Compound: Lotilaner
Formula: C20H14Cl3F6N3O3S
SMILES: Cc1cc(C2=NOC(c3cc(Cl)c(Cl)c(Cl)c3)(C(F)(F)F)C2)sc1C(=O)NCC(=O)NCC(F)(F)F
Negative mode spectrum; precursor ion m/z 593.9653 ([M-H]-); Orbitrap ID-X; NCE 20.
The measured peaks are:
m_z=57.9754, intensity=3
m_z=161.0167, intensity=19
m_z=181.0228, intensity=100
m_z=447.9622, intensity=3
m_z=573.9573, intensity=5
m_z=593.9633, intensity=22
